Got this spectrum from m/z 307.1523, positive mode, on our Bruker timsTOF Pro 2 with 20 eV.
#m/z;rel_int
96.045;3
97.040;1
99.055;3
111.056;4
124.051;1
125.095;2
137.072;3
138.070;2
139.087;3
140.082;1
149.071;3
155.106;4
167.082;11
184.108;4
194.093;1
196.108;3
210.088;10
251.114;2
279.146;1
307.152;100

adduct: [M+H]+
formula: C13H18N6O3
fragments: 210.088 C9H12N3O3+, 184.108 C8H14N3O2+, 167.082 C8H11N2O2+
groups: amide, pyrazole
name: 1-ethyl-N-[(3S,4S)-4-[(1-methyl-1H-pyrazol-4-yl)oxy]oxolan-3-yl]-1H-1,2,3-triazole-5-carboxamide
smiles: n1(CC)nncc1C(=O)NC1COCC1Oc1cnn(C)c1
